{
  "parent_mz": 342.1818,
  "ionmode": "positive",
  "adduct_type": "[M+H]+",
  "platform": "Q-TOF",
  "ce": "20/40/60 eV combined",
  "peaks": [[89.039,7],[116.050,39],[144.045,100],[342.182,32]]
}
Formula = C19H23N3O3
Smiles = NC(=O)C1CCOC1C1CCN(C(=O)c2cc3ccccn3c2)CC1
Name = (2R,3S)-2-[1-(indolizine-2-carbonyl)piperidin-4-yl]oxolane-3-carboxamide
